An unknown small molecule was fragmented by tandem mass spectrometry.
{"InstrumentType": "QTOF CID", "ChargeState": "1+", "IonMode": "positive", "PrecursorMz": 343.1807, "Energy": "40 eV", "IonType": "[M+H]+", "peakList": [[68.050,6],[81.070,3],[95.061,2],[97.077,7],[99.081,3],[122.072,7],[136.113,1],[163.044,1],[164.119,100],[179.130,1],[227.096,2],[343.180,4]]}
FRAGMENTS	164.119 C9H14N3+, 122.072 C6H8N3+, 68.050 C4H6N+
FORMULA	C15H26N4O3S
RDBE	5
GROUPS	sulfonamide
SMILES	CC(C)c1nc2n(n1)CCCC2NS(=O)(=O)CC1CCOCC1
